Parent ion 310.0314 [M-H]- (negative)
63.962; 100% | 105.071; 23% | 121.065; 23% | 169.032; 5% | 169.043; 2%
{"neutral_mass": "311.0383", "candidate_formulas": "C14H14ClNO3S (+1.2 ppm), C10H4F3N7O2 (+2.6 ppm), C7H11ClFN7O2S (+6.2 ppm); 75 CHNOPSFCl formulas within 10 ppm", "formula": "C14H14ClNO3S", "name": "N-(5-chloro-2-hydroxyphenyl)-2,5-dimethylbenzene-1-sulfonamide", "smiles": "Cc1ccc(C)c(S(=O)(=O)Nc2cc(Cl)ccc2O)c1", "instrument": "Bruker timsTOF Pro 2", "collision_energy": "60 eV", "ccs": "164.6"}
